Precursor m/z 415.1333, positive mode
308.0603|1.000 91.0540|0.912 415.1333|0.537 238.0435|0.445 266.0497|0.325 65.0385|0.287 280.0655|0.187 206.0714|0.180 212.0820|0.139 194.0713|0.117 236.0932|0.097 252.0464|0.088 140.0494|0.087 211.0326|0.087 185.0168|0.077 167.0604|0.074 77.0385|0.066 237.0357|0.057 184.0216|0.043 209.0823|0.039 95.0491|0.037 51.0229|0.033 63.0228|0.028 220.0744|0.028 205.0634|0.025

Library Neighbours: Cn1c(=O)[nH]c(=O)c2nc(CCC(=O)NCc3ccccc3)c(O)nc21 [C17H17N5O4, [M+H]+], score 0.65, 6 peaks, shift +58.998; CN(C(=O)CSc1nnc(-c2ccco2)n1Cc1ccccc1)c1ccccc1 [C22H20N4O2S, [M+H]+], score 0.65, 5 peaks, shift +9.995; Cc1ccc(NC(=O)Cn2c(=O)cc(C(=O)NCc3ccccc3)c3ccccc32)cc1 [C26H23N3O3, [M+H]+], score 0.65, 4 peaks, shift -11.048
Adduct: [M+H]+
Neutral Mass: 414.1263
Formula: C22H18N6OS
Fragments: 308.0603 C15H10N5OS+; 280.0655 C14H10N5S+; 266.0497 C13H8N5S+; 236.0932 C13H10N5+; 91.0540 C7H7+
Groups: amide, thioether, benzene ring, pyrazole
Smiles: O=C(CSc1nnc2c3cc(-c4ccccc4)nn3ccn12)NCc1ccccc1
Name: N-BENZYL-2-[(9-PHENYLPYRAZOLO[1,5-A][1,2,4]TRIAZOLO[3,4-C]PYRAZIN-3-YL)SULFANYL]ACETAMIDE
Instrument: Orbitrap ID-X, MSn scans merged into one pseudo-MS2
Collision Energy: stepped or merged NCE 20/30/40/60
